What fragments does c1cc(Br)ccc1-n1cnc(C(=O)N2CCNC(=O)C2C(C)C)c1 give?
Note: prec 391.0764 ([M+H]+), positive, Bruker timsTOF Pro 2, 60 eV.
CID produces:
mzs: [248.966, 247.982, 142.053, 170.048, 169.064, 193.960, 115.042, 181.960, 292.008, 154.949, 143.037]
intensities: [100, 79, 78, 41, 41, 26, 14, 9, 8, 6, 6]
ion: ["C10H6BrN2O+", "C10H7BrN3+", "C9H6N2+", "C10H6N2O+", null, null, null, null, "C12H11BrN3O+", "C6H4Br+", "C7H3N4+"]
